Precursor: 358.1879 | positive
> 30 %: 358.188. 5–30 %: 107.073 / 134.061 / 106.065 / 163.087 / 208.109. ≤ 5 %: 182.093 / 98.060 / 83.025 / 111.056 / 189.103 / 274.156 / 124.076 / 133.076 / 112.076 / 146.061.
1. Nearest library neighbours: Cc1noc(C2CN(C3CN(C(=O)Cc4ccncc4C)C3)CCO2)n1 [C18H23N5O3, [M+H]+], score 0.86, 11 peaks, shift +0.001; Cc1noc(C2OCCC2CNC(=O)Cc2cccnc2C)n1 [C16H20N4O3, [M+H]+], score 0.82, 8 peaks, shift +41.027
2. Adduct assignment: [M+H]+
3. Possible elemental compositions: C18H23N5O3 (+1.5 ppm), C15H27N5O3S (-7.9 ppm), C16H33Cl2NO3 (-8.8 ppm), C15H24F5N3O (-9.3 ppm); 46 CHNOPSFCl formulas within 10 ppm
4. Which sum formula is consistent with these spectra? C18H23N5O3
5. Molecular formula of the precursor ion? C18H24N5O3+
6. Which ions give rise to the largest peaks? 208.109 C10H14N3O2+, 182.093 C8H12N3O2+, 163.087 C9H11N2O+, 134.061 C8H8NO+, 107.073 C7H9N+, 106.065 C7H8N+
7. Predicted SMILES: Cc1noc(C2CN(C3CN(C(=O)Cc4cccnc4C)C3)CCO2)n1
8. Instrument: Bruker timsTOF Pro 2
9. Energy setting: 20/40/60 eV combined
10. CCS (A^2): 178.8
